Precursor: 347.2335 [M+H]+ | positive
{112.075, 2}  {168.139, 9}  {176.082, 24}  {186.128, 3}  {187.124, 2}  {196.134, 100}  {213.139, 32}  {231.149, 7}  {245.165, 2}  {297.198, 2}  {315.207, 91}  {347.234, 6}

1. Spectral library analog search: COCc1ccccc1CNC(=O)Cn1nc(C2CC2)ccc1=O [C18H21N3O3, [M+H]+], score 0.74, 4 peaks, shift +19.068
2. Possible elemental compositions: C17H31FN2O4 (-1.6 ppm), C20H30N2O3 (+1.7 ppm), C18H35O4P (-3.1 ppm), C15H30F4N2O2 (+5.4 ppm), C20H33ClF2 (+6.8 ppm); 20 CHNOPSFCl formulas within 10 ppm
3. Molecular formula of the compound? C20H30N2O3
4. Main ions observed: 315.207 C19H27N2O2+; 213.139 C14H17N2+; 196.134 C11H18NO2+; 176.082 C11H12O2+; 168.139 C10H18NO+
5. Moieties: amide, methoxy, benzene ring, piperidine
6. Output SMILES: COC(C)c1cccc(NC(=O)C2CCCN(C(=O)C(C)(C)C)C2)c1
7. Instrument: Bruker timsTOF Pro 2
8. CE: 20 eV
9. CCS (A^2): 192.1
